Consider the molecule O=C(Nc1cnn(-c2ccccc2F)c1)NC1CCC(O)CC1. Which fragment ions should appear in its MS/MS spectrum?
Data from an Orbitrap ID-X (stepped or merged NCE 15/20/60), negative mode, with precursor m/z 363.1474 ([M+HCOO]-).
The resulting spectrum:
strong (>30%): 44.9980 317.1429 [C16H18FN4O2-]
medium (5-30%): 176.0633 [C9H7FN3-]
weak (<5%): 41.9982 [CNO-] 140.0720 [C7H10NO2-] 149.0519 363.1493
